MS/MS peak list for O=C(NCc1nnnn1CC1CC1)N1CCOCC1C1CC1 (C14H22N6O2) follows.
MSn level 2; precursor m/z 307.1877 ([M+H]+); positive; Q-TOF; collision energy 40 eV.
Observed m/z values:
99.056 100; 124.076 52; 128.108 43; 112.064 36; 84.032 30; 86.060 26; 70.029 24; 72.045 19; 79.055 15; 112.076 14; 87.055 12; 67.054 12
